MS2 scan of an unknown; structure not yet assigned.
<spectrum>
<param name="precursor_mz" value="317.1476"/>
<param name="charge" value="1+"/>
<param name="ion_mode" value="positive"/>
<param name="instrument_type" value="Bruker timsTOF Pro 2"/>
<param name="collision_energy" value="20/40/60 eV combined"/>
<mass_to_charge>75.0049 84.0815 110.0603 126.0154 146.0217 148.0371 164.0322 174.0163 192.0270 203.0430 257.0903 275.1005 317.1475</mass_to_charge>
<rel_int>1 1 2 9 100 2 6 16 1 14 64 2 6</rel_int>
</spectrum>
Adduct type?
[M+H]+
What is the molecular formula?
C15H19F3N2O2
Inferred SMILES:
CC(C)OC1CCN(C(=O)c2ccc(C(F)(F)F)cn2)CC1
